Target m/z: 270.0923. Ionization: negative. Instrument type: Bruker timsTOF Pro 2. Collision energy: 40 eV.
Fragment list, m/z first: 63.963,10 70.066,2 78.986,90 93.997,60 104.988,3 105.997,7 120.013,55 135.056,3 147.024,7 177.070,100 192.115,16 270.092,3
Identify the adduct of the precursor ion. [M-H]-. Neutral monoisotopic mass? 271.0991. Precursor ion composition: C11H16N3O3S-. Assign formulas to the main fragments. 192.115 C10H14N3O-; 177.070 C6H13N2O2S-; 147.024 C4H7N2O2S-; 120.013 C3H6NO2S-; 105.997 C2H4NO2S-; 93.997 CH4NO2S-; 78.986 CH3O2S-; 63.963 O2S-. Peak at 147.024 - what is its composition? C4H7N2O2S-. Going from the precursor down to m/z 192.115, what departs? CH2O2S. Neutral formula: C11H17N3O3S. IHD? 5. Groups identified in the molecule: amide, sulfonamide. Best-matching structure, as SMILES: CS(=O)(=O)N1CCCN(C(=O)c2cc[nH]c2)CC1.
